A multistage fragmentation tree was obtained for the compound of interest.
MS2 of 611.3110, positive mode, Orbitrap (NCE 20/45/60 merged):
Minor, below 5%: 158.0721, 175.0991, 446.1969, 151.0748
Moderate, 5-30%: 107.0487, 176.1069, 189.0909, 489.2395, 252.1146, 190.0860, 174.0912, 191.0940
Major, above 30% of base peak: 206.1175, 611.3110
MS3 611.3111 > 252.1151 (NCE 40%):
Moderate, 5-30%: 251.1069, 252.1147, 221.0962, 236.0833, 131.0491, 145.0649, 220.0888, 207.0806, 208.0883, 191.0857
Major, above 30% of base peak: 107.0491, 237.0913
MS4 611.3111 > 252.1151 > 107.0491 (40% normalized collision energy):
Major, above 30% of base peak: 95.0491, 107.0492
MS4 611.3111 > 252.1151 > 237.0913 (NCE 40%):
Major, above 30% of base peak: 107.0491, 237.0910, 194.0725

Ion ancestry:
C37H43N2O6+ -(C20H27N2O4)-> C17H16O2+ -(C10H9O)-> C7H7O+
C37H43N2O6+ -(C20H27N2O4)-> C17H16O2+ -(CH3)-> C16H13O2+
- State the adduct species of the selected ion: [M+H]+
- Formula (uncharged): C37H42N2O6
- Which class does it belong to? Benzylisoquinolines
- SMILES: COc1cc2c(cc1OC)C(Cc1ccc(O)c(Oc3cc4c(cc3OC)CCN(C)C4Cc3ccc(O)cc3)c1)N(C)CC2
- Structure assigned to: Liensinine
